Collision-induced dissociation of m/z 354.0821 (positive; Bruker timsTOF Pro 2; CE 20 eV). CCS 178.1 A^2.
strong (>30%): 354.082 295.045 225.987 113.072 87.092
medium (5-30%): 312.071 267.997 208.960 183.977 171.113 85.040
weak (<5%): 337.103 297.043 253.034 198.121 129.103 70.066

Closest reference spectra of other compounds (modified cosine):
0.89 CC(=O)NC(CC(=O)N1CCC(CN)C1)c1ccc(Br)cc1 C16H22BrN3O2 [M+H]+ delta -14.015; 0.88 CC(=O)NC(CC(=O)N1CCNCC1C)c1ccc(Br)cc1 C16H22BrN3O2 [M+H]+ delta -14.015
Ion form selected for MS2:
[M+H]+
Provide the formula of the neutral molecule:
C15H20BrN3O2
Best-matching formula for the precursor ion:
C15H21BrN3O2+
Are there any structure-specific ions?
70.066 = pyrrolinium (proline/pyrrolidine immonium)
Which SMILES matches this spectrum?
CC(=O)NC(CC(=O)N1CCC(N)C1)c1ccc(Br)cc1
